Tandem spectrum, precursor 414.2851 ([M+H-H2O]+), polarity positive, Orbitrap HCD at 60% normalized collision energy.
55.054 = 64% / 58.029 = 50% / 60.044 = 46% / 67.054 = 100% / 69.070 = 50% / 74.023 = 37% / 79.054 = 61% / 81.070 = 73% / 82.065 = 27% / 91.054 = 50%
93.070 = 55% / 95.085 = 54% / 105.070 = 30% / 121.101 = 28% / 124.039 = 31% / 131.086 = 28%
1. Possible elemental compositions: C22H41NO7 (+0.2 ppm), C17H38N9O2P (-0.5 ppm), C20H41ClF3N3O (-1.5 ppm), C23H42FNO3S (+3.3 ppm), C19H41N7S2 (+4.4 ppm); 16 CHNOPSFCl formulas within 5 ppm
2. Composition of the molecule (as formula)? C22H41NO7
3. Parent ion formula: C22H40NO6+
4. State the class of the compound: Ceramides
5. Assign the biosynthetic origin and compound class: Fatty acids > Sphingolipids > Sphingoid bases
6. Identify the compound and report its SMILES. C(O)(CCCCCC)CCCCCCC=CC(O)C(O)C(O)C(NC(C)=O)C(=O)O
7. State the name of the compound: Sphingofungin D
8. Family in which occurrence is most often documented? Trichocomaceae
